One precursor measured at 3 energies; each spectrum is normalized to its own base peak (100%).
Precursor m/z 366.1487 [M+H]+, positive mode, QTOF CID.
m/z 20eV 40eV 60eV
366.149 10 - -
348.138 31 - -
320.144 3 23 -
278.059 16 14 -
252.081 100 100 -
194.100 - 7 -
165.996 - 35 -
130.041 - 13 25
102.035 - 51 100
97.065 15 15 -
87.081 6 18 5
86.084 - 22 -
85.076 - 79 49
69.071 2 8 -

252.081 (C11H14N3O2S+) dominates at low energy and 102.035 (C7H4N+) at high energy.
- For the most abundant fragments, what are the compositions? 348.138 C17H22N3O3S+; 320.144 C16H22N3O2S+; 278.059 C12H12N3O3S+; 252.081 C11H14N3O2S+; 165.996 C7H4NO2S+; 102.035 C7H4N+; 97.065 C6H9O+; 87.081 C5H11O+
- Formula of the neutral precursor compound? C17H23N3O4S
- Tentative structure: CCCC(C)(O)C(=O)N1CCN(S(=O)(=O)c2ccc(C#N)cc2)CC1
